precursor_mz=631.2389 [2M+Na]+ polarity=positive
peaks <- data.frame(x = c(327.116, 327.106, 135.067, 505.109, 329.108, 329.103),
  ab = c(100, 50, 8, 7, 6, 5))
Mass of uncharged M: 304.1245. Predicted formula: C16H20N2O2S. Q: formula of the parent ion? C32H40N4NaO4S2+. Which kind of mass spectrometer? Bruker timsTOF Pro 2. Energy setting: stepped 20/40/60 eV. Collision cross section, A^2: 226.1.
